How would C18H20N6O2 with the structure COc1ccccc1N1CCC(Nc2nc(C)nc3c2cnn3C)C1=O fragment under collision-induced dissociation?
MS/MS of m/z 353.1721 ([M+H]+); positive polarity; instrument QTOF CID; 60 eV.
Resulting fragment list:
- abundant [30-100%]: 147.067 121.052 120.045
- less abundant [5-30%]: 202.109 190.109 136.076 93.058
